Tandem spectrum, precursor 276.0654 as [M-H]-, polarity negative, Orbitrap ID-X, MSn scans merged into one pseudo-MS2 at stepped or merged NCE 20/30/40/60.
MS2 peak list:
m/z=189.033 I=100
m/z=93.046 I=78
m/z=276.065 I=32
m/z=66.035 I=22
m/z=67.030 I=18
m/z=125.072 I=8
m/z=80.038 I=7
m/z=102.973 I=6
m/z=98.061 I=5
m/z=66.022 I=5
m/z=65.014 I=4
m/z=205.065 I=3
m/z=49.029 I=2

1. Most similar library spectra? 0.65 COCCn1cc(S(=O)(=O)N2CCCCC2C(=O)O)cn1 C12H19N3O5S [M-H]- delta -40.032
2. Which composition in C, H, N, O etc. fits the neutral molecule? C9H15N3O5S
3. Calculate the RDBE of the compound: 4
4. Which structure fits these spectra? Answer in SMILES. COCCn1cc(S(=O)(=O)N(C)CC(=O)O)cn1
